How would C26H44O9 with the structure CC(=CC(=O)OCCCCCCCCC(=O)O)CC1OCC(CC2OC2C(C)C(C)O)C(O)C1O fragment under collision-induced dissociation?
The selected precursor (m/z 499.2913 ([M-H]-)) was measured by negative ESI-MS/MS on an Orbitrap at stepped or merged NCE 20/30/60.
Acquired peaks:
dominant, >30%:
173.118 / 499.289
intermediate, 5-30%:
95.050 / 97.066 / 123.045 / 325.164
minor, <5%:
79.055 / 127.112 / 279.159 / 297.170
